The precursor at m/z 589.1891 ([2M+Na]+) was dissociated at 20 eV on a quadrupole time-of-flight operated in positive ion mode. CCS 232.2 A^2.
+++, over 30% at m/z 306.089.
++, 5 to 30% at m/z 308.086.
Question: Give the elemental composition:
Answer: C12H17N3O3S
Question: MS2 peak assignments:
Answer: 306.089 C12H17N3NaO3S+
Question: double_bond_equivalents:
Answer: 6
